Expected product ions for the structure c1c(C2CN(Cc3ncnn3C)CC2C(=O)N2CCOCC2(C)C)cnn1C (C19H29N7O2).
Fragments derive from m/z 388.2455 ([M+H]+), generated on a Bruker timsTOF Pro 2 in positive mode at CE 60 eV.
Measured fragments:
>30%	95.061 [C5H7N2+]	133.077 [C8H9N2+]	135.092 [C8H11N2+]	162.103 [C9H12N3+]
5-30%	121.077 [C7H9N2+]	128.108 [C7H14NO+]	136.089 [C7H10N3+]	161.072 [C9H9N2O+]
CCS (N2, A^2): 196.2
